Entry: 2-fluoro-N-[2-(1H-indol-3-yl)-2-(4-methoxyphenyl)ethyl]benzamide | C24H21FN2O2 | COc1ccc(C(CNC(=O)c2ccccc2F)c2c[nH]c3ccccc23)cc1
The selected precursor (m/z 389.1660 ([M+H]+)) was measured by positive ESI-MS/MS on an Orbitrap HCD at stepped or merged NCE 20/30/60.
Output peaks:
m/z=123.024 intensity=100 label=C7H4FO+
m/z=229.102 intensity=5
m/z=272.108 intensity=69 label=C16H15FNO2+
